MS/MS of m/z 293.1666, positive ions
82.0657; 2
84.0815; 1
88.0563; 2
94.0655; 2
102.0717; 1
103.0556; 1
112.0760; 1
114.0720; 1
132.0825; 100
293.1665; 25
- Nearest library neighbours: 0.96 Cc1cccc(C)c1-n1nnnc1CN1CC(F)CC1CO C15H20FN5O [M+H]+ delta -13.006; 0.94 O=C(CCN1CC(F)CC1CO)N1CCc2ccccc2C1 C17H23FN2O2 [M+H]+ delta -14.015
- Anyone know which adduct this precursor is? [M+H]+
- Candidate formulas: C17H25O2P (+0.4 ppm), C16H21FN2O2 (+2.1 ppm), C11H22ClFN6 (+5.0 ppm), C11H21F5N2O (+6.6 ppm), C11H24N4O3S (+8.3 ppm); 14 CHNOPSFCl formulas within 10 ppm
- Give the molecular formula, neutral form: C16H21FN2O2
- What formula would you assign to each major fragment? 132.0825 C6H11FNO+
- Lost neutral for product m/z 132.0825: C10H11NO
- Enter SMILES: O=C(CN1CC(F)CC1CO)N1CCc2ccccc2C1
- State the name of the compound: 2-[(2S,4S)-4-fluoro-2-(hydroxymethyl)pyrrolidin-1-yl]-1-(1,2,3,4-tetrahydroisoquinolin-2-yl)ethan-1-one
- Instrument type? Bruker timsTOF Pro 2
- Energy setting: stepped 20/40/60 eV
- Collision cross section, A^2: 171.1
